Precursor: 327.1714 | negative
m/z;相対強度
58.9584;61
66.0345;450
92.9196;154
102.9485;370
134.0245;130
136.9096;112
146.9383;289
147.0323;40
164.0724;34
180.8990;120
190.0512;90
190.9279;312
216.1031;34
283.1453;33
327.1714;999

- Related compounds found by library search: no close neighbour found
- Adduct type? [M-H]-
- Formula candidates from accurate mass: C19H24N2O3 (0.0 ppm), C14H25ClN6O (+2.6 ppm), C14H27F3N2OS (-2.9 ppm), C13H25N6O2P (+3.1 ppm); 18 CHNOPSFCl formulas within 5 ppm
- Empirical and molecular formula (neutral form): C19H24N2O3
- Assign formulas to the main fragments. 190.0512 C10H8NO3-, 134.0245 C7H4NO2-, 66.0345 C4H4N-
- Assigned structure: CC(C)CC(C(=O)Nc1ccc2c(c1)OCCCO2)n1cccc1
- Substance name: N-(3,4-dihydro-2H-1,5-benzodioxepin-7-yl)-4-methyl-2-(1H-pyrrol-1-yl)pentanamide
- Instrument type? Orbitrap ID-X
- CE: stepped or merged NCE 20/45/60
